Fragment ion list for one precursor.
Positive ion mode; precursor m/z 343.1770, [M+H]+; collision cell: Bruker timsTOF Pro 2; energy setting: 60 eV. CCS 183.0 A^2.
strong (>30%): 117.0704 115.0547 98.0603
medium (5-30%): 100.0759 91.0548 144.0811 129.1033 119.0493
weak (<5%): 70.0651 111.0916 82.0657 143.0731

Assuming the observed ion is [M+H]+, M is 343.1770 - 1.0073 = 342.1697 Da.
Of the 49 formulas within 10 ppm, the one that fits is C18H22N4O3 (+1.6 ppm, RDBE 10).
Interpretation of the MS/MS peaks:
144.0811 C10H10N+, loss of C8H13N3O3
129.1033 C6H13N2O+, loss of C12H10N2O2
100.0759 C5H10NO+, loss of C13H13N3O2
98.0603 C5H8NO+, loss of C13H15N3O2
91.0548 C7H7+, loss of C11H16N4O3
Formula C18H22N4O3 - structure CNC(=O)C1CCN(C(=O)NCc2coc(-c3ccc(C)cc3)n2)C1.
